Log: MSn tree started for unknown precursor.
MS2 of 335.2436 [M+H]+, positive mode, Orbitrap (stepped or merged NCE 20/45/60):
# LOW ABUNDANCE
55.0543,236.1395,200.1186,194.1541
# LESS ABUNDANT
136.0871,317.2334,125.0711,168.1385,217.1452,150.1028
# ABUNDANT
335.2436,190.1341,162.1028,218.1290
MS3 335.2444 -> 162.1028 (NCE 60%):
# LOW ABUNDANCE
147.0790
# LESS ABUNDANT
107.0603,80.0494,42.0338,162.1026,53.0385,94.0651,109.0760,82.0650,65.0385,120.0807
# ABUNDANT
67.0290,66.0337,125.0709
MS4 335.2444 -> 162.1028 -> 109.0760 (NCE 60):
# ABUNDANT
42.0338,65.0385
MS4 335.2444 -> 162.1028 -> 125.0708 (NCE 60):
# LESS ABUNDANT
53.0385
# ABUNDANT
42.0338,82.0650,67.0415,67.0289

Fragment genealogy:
C18H31N4O2+ -(C9H19NO2)-> C9H12N3+ -(C3H3N)-> C6H9N2+
1. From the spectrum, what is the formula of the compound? C18H30N4O2
2. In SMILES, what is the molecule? O=C(NC(CO)C(C)CC)C1CCCN(c2nc(C)cc(C)n2)C1
